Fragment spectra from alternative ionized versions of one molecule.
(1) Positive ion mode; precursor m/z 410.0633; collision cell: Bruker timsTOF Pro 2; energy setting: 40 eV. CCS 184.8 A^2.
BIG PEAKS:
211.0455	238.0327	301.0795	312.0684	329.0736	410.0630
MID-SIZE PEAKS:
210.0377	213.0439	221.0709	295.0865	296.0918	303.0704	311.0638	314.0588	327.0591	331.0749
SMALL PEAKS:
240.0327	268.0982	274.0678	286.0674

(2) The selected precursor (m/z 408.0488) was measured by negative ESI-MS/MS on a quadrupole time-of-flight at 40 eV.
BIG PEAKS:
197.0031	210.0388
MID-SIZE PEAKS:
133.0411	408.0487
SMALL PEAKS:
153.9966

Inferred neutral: 409.0560 from 410.0633 as [M+H]+, 409.0561 from 408.0488 as [M-H]-
{"formula": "C20H15N3O3S2", "fragments": "from the [M+H]+ precursor, 329.0736 C20H13N2OS+, 327.0591 C20H11N2OS+, 311.0638 C20H11N2S+, 301.0795 C19H13N2S+, 238.0327 C14H8NOS+", "smiles": "NS(=O)(=O)c1cccc(NC(=O)c2cc(-c3cccs3)nc3ccccc23)c1"}
